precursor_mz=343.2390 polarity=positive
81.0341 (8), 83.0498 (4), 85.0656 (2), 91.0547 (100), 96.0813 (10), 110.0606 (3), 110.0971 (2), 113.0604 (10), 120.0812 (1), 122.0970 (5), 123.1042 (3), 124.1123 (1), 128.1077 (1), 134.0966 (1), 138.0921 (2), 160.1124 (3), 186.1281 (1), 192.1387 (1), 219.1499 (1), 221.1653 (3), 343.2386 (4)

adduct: [M+H]+
formula: C21H30N2O2
fragments: 113.0604 C6H9O2+, 96.0813 C6H10N+, 91.0547 C7H7+
groups: amide; methoxy; tertiary amine; benzene ring; piperidine
smiles: COCC1(C(=O)N2CCC3C(CCCN3Cc3ccccc3)C2)CC1
instrument: Bruker timsTOF Pro 2
collision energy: 40 eV
